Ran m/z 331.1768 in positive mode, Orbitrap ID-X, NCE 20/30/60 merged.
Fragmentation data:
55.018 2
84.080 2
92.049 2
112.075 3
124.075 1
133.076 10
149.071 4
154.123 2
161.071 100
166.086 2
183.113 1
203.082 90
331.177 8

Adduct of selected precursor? [M+H]+
Elemental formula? C17H22N4O3
Structural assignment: Cn1c(=O)n(CCC(=O)N2CCCC(C(N)=O)C2)c2ccccc21
